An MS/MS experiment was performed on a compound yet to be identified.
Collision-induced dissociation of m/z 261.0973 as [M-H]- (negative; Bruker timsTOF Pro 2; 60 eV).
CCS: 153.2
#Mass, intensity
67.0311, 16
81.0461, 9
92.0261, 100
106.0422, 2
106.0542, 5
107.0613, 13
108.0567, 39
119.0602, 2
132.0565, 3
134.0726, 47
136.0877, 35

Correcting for [M-H]-, the parent compound comes out at 261.0973 + 1.0073 = 262.1046 Da.
Accurate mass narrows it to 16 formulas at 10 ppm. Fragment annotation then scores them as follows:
C10H13F3N4O +1.6 ppm, 100%
C8H18N6S2 +4.3 ppm, 99%
C13H12F2N4 +6.0 ppm, 100%
C10H16F2N4S -6.9 ppm, 100%
C12H14N4O3 -7.7 ppm, 100%
Candidates C10H13F3N4O and C13H12F2N4 share identical fragment coverage; final call C10H13F3N4O (+1.6 ppm, RDBE 5).
Candidate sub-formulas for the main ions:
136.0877 C7H10N3-, loss of C3H2F3NO
134.0726 C7H8N3-, loss of C3H4F3NO
108.0567 C5H6N3-, loss of C5H6F3NO
107.0613 C6H7N2-, loss of C4H5F3N2O
81.0461 C4H5N2-, loss of C6H7F3N2O
Cleaved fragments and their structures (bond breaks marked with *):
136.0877 *N1CCCC1c1ccn[nH]1
134.0726 *N1CCCC1c1ccn[nH]1
107.0613 *CCC(*)c1ccn[nH]1
81.0461 *C(*)c1ccn[nH]1
Spectrum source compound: O=C(NCC(F)(F)F)N1CCCC1c1ccn[nH]1, C10H13F3N4O.
